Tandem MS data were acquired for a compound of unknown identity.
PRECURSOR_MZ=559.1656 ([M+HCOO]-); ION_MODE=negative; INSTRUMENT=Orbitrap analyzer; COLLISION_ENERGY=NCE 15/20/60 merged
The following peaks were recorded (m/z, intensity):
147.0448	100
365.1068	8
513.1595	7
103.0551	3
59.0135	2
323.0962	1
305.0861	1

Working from [M+HCOO]-: M = 559.1656 - 44.9982 = 514.1674 Da.
239 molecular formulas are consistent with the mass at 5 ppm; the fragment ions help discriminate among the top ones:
C20H22N10O7 +0.2 ppm, 100%
C29H32Cl2O4 -0.7 ppm, 100%
C23H30O13 -2.4 ppm, 100%
Candidate C23H30O13 preferred (-2.4 ppm, RDBE 9); candidates such as C20H22N10O7 achieve the same coverage only with more heteroatom kinds.
Formulas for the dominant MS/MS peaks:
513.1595 C23H29O13-, loss of formic acid from the adduct (CH2O2)
365.1068 C14H21O11-, loss of C10H10O4
147.0448 C9H7O2-, loss of C15H24O13
Likely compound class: Phenylpropanoids and polyketides > Cinnamic acids and derivatives > Cinnamic acid esters
Identified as CC(=O)OCC1OC(OC2(CO)OC(CO)C(OC(=O)C=Cc3ccccc3)C2O)C(O)C(O)C1O (molecular formula C23H30O13).
